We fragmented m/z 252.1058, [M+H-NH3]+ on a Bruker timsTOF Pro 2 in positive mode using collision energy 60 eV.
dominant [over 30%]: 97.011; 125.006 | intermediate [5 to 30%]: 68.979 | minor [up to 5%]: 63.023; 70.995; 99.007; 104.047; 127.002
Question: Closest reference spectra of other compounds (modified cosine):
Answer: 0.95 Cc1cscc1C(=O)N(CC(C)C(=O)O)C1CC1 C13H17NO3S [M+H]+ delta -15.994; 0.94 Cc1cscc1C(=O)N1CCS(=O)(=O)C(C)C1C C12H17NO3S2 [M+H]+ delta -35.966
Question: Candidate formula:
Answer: C13H20N2O2S
Question: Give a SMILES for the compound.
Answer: CCC(NC(=O)c1cscc1C)(C(N)=O)C(C)C
Question: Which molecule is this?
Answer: 2-ethyl-3-methyl-2-[(4-methylthiophen-3-yl)formamido]butanamide
